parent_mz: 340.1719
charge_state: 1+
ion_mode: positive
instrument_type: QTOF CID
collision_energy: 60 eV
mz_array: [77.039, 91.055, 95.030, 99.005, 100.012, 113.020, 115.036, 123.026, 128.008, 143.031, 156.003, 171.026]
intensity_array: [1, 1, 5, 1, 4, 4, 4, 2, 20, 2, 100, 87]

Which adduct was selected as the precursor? [M+H]+. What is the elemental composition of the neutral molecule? C18H23F2NO3. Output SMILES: COc1c(F)ccc(F)c1C(=O)N1CCC2(CCC(O)CC2)CC1.
